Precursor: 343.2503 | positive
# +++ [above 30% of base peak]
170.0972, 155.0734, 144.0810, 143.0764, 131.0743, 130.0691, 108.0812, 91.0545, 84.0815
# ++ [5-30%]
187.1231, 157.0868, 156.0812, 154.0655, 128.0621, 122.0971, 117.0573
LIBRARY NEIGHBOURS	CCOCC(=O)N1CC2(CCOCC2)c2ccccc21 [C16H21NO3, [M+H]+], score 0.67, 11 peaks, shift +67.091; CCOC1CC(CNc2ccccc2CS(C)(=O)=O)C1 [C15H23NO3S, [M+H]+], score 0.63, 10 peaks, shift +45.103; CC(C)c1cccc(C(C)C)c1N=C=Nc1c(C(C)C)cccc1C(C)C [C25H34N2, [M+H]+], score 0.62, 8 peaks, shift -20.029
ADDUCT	[M+H]+
CANDIDATE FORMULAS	C17H31FN4O2 (-0.2 ppm), C18H35N2O2P (-1.7 ppm), C19H35ClN2O (-2.2 ppm), C20H30N4O (+3.1 ppm), C13H27FN10 (+7.6 ppm); 13 CHNOPSFCl formulas within 10 ppm
FORMULA	C20H30N4O
PRECURSOR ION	C20H31N4O+
GROUPS	amide, tertiary amine, aniline nitrogen, benzene ring, pyrrolidine
SMILES	CC1CC(Nc2cccc(CN3CCCC3C(N)=O)c2)CN1C1CC1
INSTRUMENT	Bruker timsTOF Pro 2
COLLISION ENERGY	60 eV
CCS	178.7
